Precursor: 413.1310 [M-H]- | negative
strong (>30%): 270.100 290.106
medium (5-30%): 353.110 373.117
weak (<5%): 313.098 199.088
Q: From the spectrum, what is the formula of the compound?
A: C17H20F6N2O3
Q: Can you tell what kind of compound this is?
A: Benzene and substituted derivatives / Benzoic acids and derivatives
Q: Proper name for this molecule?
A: flecainide
Q: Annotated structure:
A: O=C(NCC1CCCCN1)c1cc(OCC(F)(F)F)ccc1OCC(F)(F)F
Q: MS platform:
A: Orbitrap ID-X
Q: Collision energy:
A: 20% (normalized)
